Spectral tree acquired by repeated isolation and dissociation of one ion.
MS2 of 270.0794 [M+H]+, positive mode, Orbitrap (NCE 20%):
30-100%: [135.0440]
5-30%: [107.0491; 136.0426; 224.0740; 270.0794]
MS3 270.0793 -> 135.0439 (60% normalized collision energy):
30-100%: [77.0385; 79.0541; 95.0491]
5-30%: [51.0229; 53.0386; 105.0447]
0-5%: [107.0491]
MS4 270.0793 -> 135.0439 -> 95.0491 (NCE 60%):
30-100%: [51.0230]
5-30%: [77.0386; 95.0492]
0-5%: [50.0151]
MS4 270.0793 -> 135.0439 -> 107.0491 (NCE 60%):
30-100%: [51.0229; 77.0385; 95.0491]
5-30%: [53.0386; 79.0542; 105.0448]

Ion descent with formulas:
C12H16NO4S+ -(C4H9NO2S)-> C8H7O2+ -(C2O)-> C6H7O+
C12H16NO4S+ -(C4H9NO2S)-> C8H7O2+ -(CO)-> C7H7O+
Which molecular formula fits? C12H15NO4S
Write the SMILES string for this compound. O=C(O)C(c1ccccc1)N1CCS(=O)(=O)CC1
